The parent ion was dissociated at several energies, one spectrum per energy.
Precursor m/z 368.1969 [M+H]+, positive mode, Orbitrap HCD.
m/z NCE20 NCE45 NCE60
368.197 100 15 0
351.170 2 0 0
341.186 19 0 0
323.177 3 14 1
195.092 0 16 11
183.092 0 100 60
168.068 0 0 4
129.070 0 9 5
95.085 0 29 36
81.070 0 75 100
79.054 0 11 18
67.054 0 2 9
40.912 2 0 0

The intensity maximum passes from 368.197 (C21H26N3O3+) at low energy to 81.070 (C6H9+) at high energy.
{"fragments": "323.177 C20H23N2O2+; 195.092 C13H11N2+; 183.092 C12H11N2+; 95.085 C7H11+; 81.070 C6H9+; 79.054 C6H7+", "formula": "C21H25N3O3", "smiles": "Cc1nc(C)c(-c2ccc(C3CCC(CC(=O)O)CC3)cc2)nc1C(N)=O"}
